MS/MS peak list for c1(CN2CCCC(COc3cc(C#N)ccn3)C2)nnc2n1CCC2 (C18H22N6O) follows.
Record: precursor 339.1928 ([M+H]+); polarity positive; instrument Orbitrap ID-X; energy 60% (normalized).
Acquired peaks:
strong (>30%): 58.065 [C3H8N+] 110.096 [C7H12N+]
medium (5-30%): 67.054 [C5H7+] 187.086 [C11H11N2O+] 230.129 [C13H16N3O+]
weak (<5%): 81.070 [C6H9+]
